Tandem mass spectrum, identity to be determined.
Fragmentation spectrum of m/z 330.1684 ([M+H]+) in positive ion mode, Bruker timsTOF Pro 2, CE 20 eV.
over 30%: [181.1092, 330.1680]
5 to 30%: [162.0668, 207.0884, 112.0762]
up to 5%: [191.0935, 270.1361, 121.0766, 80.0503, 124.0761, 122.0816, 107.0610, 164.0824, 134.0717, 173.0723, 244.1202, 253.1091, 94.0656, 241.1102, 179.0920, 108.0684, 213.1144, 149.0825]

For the [M+H]+ case the neutral comes to 330.1684 - 1.0073 = 329.1611 Da.
Within 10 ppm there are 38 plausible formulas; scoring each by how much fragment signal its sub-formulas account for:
C12H20FN7O3 -0.1 ppm, 96%
C13H24N5O3P -1.7 ppm, 94%
C15H19N7O2 +3.3 ppm, 99%
In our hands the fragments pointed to C15H19N7O2: +3.3 ppm, RDBE 10.
What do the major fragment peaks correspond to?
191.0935 C9H11N4O+, loss of C6H9N3O
181.1092 C8H13N4O+, loss of C7H7N3O
162.0668 C8H8N3O+, loss of C7H12N4O
121.0766 C7H9N2+, loss of C8H11N5O2
112.0762 C6H10NO+, loss of C9H10N6O
Taken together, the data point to COC1CN(Cc2cc(-c3cnn(C)c3)no2)CC1c1c[nH]nn1 (C15H19N7O2).
